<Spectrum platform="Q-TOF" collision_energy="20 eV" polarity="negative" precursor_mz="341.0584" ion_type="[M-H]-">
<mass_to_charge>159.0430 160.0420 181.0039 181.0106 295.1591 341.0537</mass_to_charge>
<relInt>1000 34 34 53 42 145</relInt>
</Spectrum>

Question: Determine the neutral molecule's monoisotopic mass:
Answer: 342.0650
Question: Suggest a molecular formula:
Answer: C15H13F3N2O2S
Question: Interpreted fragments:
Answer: 159.0430 C8H6F3-
Question: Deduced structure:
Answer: Cc1sc(C(N)=O)cc1NC(=O)Cc1ccc(C(F)(F)F)cc1
Question: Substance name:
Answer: 5-methyl-4-{2-[4-(trifluoromethyl)phenyl]acetamido}thiophene-2-carboxamide
